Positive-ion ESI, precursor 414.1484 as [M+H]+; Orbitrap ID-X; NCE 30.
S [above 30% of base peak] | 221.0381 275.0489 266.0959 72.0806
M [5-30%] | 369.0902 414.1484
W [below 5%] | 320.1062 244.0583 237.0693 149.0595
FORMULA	C21H23N3O4S
SMILES	O(CCC(=O)N(CCN(C)C)c1nc2cc3c(cc2s1)OCO3)c1ccccc1
